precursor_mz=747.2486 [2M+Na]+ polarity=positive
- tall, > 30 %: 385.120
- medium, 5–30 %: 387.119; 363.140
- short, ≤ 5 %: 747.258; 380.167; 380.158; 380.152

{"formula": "C18H22N2O4S", "instrument": "Bruker timsTOF Pro 2", "collision_energy": "20/40/60 eV combined", "ccs": "265.1"}
